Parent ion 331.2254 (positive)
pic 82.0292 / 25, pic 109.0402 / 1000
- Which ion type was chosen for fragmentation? [M+H]+
- Candidate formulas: C11H28F2N6O3 (-2.9 ppm), C17H26N6O (+4.0 ppm), C16H30N2O5 (+8.0 ppm); 16 CHNOPSFCl formulas within 10 ppm
- Deduce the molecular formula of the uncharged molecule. C17H26N6O
- Identify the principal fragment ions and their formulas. 109.0402 C5H5N2O+
- To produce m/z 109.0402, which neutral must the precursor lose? C12H22N4
- Substructures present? amide, piperidine, pyrazole
- Best-matching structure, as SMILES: Cc1nc(C2CCCCN2C(=O)c2cn(C(C)(C)C)nc2C)n[nH]1
- Instrument: Bruker timsTOF Pro 2
- CE: 60 eV
- Collision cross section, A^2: 185.8
